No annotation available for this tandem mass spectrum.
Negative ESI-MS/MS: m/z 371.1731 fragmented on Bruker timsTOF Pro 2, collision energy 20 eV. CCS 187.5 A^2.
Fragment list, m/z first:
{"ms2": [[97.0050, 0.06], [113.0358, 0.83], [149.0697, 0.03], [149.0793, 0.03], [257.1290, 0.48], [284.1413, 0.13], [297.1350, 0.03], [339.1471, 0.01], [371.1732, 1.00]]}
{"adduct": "[M-H]-", "formula": "C19H24N4O4", "smiles": "COCc1nc(C2CCCCCN2C(=O)c2cccc(NC(C)=O)c2)no1", "name": "N-(3-{2-[5-(methoxymethyl)-1,2,4-oxadiazol-3-yl]azepane-1-carbonyl}phenyl)acetamide"}
